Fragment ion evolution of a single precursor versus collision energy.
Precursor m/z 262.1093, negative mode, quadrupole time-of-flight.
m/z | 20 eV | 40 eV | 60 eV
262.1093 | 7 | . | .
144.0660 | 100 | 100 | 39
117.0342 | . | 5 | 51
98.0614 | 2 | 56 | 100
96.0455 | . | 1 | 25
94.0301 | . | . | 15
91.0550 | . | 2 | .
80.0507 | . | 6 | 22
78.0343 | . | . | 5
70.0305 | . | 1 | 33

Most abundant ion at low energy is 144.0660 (C6H10NO3-); at high energy it is 98.0614 (C5H8NO-).
- Which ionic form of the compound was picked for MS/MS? [M-H]-
- Top-ranked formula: C14H17NO4
- Can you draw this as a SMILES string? O=C(Cc1ccccc1)N1CCCC(O)(C(=O)O)C1
